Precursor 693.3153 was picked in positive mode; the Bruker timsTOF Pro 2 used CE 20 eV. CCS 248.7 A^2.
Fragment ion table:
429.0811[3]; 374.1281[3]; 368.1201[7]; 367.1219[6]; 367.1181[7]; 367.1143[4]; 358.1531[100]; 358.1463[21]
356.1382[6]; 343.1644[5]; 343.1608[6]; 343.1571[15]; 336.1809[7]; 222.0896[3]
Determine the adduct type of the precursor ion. [2M+Na]+. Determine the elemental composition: C20H21N3O2. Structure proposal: COC(C)(C(=O)Nc1cccc(Cn2cccn2)c1)c1ccccc1.
